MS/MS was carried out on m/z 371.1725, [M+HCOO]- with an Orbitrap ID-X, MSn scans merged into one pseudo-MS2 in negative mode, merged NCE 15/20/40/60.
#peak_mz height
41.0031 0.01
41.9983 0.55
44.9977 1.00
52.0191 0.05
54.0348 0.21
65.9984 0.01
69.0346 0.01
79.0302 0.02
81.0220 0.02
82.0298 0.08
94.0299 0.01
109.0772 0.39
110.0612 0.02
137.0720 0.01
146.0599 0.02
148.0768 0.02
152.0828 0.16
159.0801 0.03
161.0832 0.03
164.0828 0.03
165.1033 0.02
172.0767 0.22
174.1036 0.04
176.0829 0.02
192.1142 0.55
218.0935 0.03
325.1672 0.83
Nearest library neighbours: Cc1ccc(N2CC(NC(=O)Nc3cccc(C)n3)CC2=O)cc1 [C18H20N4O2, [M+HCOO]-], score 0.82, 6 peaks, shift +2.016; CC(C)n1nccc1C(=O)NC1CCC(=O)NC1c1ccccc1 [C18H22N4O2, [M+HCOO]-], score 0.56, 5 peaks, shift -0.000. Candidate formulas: C18H22N4O2 (+0.1 ppm), C14H27FO7 (+0.7 ppm), C11H22N10S (-2.0 ppm), C13H25F3N4S (-2.8 ppm), C13H22F4N4O (+4.1 ppm); 17 CHNOPSFCl formulas within 5 ppm. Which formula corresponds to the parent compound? C18H22N4O2. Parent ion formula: C19H23N4O4-. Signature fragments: 41.9983 = cyanate. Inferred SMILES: CCc1nn(C)cc1C(=O)NC1CCC(=O)NC1c1ccccc1.
